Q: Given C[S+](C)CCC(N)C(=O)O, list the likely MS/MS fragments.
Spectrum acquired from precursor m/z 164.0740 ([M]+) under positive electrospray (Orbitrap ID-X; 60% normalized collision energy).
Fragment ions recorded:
strong (>30%): 56.0492
medium (5-30%): 74.0232
weak (<5%): 44.0493 74.0596
